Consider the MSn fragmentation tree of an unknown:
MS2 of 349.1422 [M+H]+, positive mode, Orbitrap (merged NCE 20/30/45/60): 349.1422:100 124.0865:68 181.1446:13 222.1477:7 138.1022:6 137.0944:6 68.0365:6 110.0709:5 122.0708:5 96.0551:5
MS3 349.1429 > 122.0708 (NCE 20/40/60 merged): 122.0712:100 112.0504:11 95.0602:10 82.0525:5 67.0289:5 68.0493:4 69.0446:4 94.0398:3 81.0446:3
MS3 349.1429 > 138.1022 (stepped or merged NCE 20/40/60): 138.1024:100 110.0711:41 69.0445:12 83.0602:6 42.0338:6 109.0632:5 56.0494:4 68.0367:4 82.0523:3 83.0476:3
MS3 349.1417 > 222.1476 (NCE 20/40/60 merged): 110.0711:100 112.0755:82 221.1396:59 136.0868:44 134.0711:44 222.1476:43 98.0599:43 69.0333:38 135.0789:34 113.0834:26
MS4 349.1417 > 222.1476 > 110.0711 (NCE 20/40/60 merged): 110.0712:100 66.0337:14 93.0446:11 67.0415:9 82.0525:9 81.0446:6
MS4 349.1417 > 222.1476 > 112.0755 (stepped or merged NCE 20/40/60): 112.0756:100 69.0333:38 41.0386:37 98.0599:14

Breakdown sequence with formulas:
C17H22ClN4O2+ -(C11H14ClNO2)-> C6H8N3+
C17H22ClN4O2+ -(C10H10ClNO2)-> C7H12N3+
C17H22ClN4O2+ -(C6H4ClO)-> C11H18N4O+ -(C6H10NO)-> C5H8N3+
C17H22ClN4O2+ -(C6H4ClO)-> C11H18N4O+ -(C5H8N3)-> C6H10NO+
- Suggest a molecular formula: C17H21ClN4O2
- Can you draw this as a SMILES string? CCn1ccnc1N1CCN(C(=O)COc2ccc(Cl)cc2)CC1
